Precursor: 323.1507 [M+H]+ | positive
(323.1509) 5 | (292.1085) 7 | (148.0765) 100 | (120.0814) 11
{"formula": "C18H18N4O2", "rdbe": "12", "smiles": "CNC(=O)c1ccc(CN(C)c2nc(-c3ccccc3)no2)cc1", "instrument": "Bruker timsTOF Pro 2", "collision_energy": "20 eV", "ccs": "173.9"}
